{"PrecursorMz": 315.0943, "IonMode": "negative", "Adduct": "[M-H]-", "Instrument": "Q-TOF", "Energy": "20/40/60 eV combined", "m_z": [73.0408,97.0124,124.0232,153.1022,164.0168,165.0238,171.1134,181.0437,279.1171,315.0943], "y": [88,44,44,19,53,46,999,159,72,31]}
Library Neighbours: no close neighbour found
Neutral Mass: 316.1012
Formula: C14H21ClN2O2S
Fragments: 279.1171 C14H19N2O2S-, 181.0437 C8H9N2OS-, 171.1134 C8H15N2O2-, 164.0168 C8H6NOS-, 124.0232 C6H6NS-, 97.0124 C5H5S-, 73.0408 C2H5N2O-
Rdbe: 5
Smiles: CC(C)(C)CC(=O)NCC(=O)NCCc1ccc(Cl)s1
